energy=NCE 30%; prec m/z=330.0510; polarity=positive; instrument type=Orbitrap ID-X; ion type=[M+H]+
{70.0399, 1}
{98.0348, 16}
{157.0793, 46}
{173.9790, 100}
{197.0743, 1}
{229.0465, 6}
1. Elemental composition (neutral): C11H15N5OS3
2. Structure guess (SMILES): CC(C)(C)c1csc(NC(=O)CSc2nnc(N)s2)n1
